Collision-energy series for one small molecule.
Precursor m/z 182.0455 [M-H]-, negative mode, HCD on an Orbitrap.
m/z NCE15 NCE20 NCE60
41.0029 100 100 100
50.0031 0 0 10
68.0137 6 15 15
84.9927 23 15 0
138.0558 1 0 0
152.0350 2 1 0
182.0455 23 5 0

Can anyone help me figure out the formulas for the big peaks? 68.0137 C3H2NO-; 50.0031 C3N-; 41.0029 C2HO-. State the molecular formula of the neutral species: C8H9NO4. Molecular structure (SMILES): CC1(c2nocc2C(=O)O)COC1. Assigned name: 3-(3-methyloxetan-3-yl)-1,2-oxazole-4-carboxylic acid.
